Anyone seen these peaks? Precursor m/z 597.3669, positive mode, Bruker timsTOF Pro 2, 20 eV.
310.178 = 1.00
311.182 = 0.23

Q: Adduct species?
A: [2M+Na]+
Q: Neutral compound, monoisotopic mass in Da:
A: 287.1885
Q: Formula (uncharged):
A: C18H25NO2
Q: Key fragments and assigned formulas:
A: 310.178 C18H25NNaO2+
